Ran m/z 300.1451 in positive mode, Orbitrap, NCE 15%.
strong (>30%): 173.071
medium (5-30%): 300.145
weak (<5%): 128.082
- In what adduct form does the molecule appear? [M+H]+
- Provide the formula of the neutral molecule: C15H17N5O2
- Fragmentation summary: 173.071 C10H9N2O+, 128.082 C5H10N3O+
- Seeing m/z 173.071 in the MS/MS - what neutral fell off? C5H9N3O
- Identify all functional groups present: alcohol; benzene ring; pyrimidine
- Best-matching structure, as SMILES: CC(O)Cc1cn(CCc2nc3ccccc3c(=O)[nH]2)nn1
